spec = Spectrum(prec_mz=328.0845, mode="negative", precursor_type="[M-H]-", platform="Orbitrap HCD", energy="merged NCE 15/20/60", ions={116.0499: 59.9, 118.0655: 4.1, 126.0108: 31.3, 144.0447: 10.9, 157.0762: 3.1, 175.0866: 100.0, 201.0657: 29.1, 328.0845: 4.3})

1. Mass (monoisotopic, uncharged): 329.0931
2. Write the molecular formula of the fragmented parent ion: C17H15ClN3O2-
3. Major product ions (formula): 201.0657 C11H9N2O2-, 175.0866 C10H11N2O-, 157.0762 C10H9N2-, 144.0447 C9H6NO-, 126.0108 C6H5ClN-, 118.0655 C8H8N-, 116.0499 C8H6N-
4. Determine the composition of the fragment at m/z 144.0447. C9H6NO-
5. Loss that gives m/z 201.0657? C6H6ClN
6. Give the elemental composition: C17H16ClN3O2
7. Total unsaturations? 11
8. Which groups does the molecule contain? amide; urea; benzene ring; aryl chloride
9. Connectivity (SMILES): CNC(=O)C1Cc2ccccc2N1C(=O)Nc1ccccc1Cl
